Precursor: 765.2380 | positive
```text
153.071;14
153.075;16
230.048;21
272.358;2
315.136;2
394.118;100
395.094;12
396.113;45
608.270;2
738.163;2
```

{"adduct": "[2M+Na]+", "formula": "C17H18ClN7O", "rdbe": "12", "smiles": "CCc1nc(C(=O)NC2CCCn3ncnc32)nn1-c1ccccc1Cl", "name": "1-(2-chlorophenyl)-5-ethyl-N-{5H,6H,7H,8H-[1,2,4]triazolo[1,5-a]pyridin-8-yl}-1H-1,2,4-triazole-3-carboxamide", "instrument": "Bruker timsTOF Pro 2", "collision_energy": "60 eV", "ccs": "271.1"}
